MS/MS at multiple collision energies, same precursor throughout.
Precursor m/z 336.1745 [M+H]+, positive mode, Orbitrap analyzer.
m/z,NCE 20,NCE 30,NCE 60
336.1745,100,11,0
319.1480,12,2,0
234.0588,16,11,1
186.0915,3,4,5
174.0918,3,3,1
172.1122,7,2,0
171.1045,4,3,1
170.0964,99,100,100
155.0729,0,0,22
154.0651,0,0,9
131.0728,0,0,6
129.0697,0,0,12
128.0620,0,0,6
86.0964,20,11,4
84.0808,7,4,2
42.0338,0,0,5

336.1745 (C17H26N3O2S+) is most intense at low collision energy but is overtaken by 170.0964 (C12H12N+) at high collision energy.
fragments	319.1480 C17H23N2O2S+; 234.0588 C12H12NO2S+; 170.0964 C12H12N+; 155.0729 C11H9N+; 129.0697 C10H9+; 86.0964 C5H12N+
formula	C17H25N3O2S
smiles	CN(C)c1cccc2c(S(=O)(=O)NCCCCCN)cccc12
name	Dansylcadaverine
